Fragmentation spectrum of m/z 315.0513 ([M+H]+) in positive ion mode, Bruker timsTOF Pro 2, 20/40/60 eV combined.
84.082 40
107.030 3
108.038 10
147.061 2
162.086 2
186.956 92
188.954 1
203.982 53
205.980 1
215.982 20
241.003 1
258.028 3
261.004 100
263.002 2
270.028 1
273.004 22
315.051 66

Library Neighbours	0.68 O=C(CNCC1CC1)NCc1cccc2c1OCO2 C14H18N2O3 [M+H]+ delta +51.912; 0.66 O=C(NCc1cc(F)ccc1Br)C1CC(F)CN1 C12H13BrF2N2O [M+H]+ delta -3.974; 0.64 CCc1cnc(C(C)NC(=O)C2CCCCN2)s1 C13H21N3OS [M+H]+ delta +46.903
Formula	C13H16BrFN2O
Smiles	O=C(CNCC1CC1)NCc1cc(F)cc(Br)c1
Name	N-[(3-bromo-5-fluorophenyl)methyl]-2-[(cyclopropylmethyl)amino]acetamide
